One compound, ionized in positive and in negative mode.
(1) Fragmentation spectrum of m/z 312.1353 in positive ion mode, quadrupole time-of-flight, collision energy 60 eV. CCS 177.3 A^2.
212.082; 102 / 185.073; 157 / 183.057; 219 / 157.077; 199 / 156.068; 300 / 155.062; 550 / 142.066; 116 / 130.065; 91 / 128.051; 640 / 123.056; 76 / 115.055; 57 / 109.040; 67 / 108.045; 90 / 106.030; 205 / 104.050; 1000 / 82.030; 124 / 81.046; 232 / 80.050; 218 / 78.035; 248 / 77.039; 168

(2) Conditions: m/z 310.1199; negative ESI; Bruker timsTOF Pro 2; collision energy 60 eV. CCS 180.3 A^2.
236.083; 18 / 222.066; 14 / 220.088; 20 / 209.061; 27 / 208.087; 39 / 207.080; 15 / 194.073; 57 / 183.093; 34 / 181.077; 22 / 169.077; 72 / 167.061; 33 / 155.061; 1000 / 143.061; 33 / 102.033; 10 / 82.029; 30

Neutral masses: 311.1280 from 312.1353 as [M+H]+; 311.1272 from 310.1199 as [M-H]-.
Formula: C17H17N3O3
Fragments: from the [M+H]+ precursor, 183.057 C11H7N2O+, 156.068 C10H8N2+, 155.062 C10H7N2+, 81.046 C4H5N2+, 78.035 C5H4N+
Smiles: O=C(O)CN(C(=O)c1cnc(-c2ccccc2)nc1)C1CCC1
